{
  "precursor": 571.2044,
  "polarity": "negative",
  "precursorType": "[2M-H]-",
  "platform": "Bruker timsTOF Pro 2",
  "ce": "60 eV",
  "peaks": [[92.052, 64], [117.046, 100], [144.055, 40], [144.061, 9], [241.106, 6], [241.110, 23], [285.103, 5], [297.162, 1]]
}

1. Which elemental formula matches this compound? C14H14N4O3
2. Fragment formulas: 241.110 C13H13N4O-, 144.055 C8H6N3-
3. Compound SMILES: O=C(O)C1CCN(C(=O)c2cnn(-c3ccccc3)n2)C1
